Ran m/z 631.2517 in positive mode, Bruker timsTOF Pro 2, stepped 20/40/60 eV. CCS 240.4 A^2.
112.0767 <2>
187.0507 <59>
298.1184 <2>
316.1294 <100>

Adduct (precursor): [2M+H]+
neutral_monoisotopic_mass: 315.1219
What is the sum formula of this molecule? C16H17N3O4
Peak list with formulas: 316.1294 C16H18N3O4+, 187.0507 C10H7N2O2+
Unsaturation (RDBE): 10
What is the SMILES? Cc1nc(-c2cccc(C(=O)N3CCC(C(=O)O)CC3)c2)no1
